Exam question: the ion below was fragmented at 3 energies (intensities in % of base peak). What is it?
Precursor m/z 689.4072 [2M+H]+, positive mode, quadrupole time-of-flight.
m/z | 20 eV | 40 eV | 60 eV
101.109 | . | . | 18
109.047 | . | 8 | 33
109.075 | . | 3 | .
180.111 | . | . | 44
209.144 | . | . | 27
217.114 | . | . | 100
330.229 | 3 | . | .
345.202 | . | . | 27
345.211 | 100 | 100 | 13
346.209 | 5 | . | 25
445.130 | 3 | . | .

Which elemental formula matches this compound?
C19H25FN4O
Candidate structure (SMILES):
Cc1[nH]nc(C)c1CC(=O)N1CCN(Cc2ccc(F)cc2)CC1C
